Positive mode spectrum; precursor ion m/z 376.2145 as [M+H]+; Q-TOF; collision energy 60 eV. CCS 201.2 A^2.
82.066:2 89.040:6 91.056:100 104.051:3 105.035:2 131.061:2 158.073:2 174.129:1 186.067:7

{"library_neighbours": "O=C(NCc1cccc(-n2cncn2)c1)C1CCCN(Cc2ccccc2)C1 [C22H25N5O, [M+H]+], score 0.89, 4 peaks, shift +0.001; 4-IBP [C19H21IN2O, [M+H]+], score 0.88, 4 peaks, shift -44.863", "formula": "C22H25N5O", "fragments": "186.067 C10H8N3O+, 91.056 C7H7+, 89.040 C7H5+", "diagnostic_ions": "91.056 = benzyl/tropylium", "name": "N-(1-benzylpiperidin-4-yl)-4-[(1H-1,2,4-triazol-1-yl)methyl]benzamide", "smiles": "O=C(NC1CCN(Cc2ccccc2)CC1)c1ccc(Cn2cncn2)cc1"}
